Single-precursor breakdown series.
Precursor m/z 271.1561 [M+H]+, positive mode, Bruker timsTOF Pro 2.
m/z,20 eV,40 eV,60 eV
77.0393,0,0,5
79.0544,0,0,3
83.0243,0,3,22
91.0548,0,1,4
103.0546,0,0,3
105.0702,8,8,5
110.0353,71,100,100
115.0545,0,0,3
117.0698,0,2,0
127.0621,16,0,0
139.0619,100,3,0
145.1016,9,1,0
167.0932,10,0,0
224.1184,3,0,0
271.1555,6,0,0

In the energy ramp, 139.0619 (C5H7N4O+) starts as the base peak and 110.0353 (C4H4N3O+) ends as it.
Fragments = 167.0932 C7H11N4O+, 139.0619 C5H7N4O+, 127.0621 C4H7N4O+, 110.0353 C4H4N3O+
Formula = C15H18N4O
Smiles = Cn1cnc(C(=O)N2CC(C)(C)C2c2ccccc2)n1
Name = 3-(3,3-dimethyl-2-phenylazetidine-1-carbonyl)-1-methyl-1H-1,2,4-triazole
